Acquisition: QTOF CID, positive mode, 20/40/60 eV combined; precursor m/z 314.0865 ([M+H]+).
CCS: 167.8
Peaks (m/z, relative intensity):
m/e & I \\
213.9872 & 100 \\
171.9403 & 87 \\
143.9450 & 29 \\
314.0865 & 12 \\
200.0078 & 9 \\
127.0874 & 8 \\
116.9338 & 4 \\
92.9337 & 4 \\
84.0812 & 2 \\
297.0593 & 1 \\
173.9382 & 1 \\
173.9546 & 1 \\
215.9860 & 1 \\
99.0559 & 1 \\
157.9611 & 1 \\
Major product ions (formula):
213.9872 C8H9BrNO+, 171.9403 C5H3BrNO+, 143.9450 C4H3BrN+, 127.0874 C6H11N2O+
m/z 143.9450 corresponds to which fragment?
C4H3BrN+
What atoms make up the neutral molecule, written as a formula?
C13H20BrN3O
Top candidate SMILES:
CC(C)n1cc(Br)cc1C(=O)N1CCC(N)CC1
Name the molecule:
1-[4-bromo-1-(propan-2-yl)-1H-pyrrole-2-carbonyl]piperidin-4-amine
